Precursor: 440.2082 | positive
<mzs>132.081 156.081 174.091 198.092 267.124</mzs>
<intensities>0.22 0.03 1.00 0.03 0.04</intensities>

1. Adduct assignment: [M+H]+
2. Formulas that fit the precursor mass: C26H25N5O2 (+0.2 ppm), C26H33NOS2 (+1.3 ppm), C25H29NO6 (+3.3 ppm), C17H32Cl2FN7O (-4.6 ppm); 65 CHNOPSFCl formulas within 5 ppm
3. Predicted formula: C26H25N5O2
4. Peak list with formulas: 267.124 C15H15N4O+; 174.091 C11H12NO+; 132.081 C9H10N+
5. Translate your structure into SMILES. CC(=O)N1CCC(NC(=O)c2cc(-c3ccccc3)nc3c2c(C)nn3C)c2ccccc21
6. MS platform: Orbitrap ID-X
7. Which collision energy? NCE 30
